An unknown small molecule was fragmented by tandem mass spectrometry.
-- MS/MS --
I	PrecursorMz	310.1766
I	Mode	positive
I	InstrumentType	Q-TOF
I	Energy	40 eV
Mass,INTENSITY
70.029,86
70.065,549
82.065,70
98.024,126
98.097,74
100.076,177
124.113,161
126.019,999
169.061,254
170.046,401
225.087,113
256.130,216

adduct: [M+H]+
formula: C15H23N3O4
smiles: CN(CC1CC1)CC1CN(C(=O)c2cc(OC)no2)CCO1
